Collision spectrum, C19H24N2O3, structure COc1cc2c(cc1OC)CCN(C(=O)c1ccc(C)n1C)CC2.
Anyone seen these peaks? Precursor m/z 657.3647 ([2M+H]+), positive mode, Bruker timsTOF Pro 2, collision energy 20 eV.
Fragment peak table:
329.1872 100 C19H25N2O3+
216.0704 11
216.0647 10 C12H10NO3+
144.0450 7 C9H6NO+
CCS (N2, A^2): 250.6
